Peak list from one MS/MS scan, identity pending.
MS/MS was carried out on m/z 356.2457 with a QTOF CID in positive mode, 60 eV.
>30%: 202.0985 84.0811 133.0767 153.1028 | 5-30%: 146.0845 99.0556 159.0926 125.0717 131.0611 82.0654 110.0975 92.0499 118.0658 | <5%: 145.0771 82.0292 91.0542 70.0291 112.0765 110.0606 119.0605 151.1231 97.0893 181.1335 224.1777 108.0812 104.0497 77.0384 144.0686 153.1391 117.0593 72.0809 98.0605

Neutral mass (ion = [M+H]+): 356.2457 - 1.0073 = 355.2384 Da.
17 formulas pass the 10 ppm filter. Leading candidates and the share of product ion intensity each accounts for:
C17H30FN5O2 +0.2 ppm, 71%
C18H34N3O2P -1.2 ppm, 71%
C20H29N5O +3.4 ppm, 100%
C17H33N5OS -6.1 ppm, 71%
Fragment-based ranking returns C20H29N5O; error = +3.4 ppm, RDBE = 9.
MS2 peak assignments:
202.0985 C11H12N3O+, loss of C9H18N2
153.1028 C8H13N2O+, loss of C12H17N3
146.0845 C9H10N2+, loss of C11H20N3O
133.0767 C8H9N2+, loss of C12H21N3O
84.0811 C5H10N+, loss of C15H20N4O
Thus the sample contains N-[2-(2-methyl-1H-1,3-benzodiazol-1-yl)ethyl]-2-[(pyrrolidin-1-yl)methyl]pyrrolidine-1-carboxamide (C20H29N5O), drawn as Cc1nc2ccccc2n1CCNC(=O)N1CCCC1CN1CCCC1.
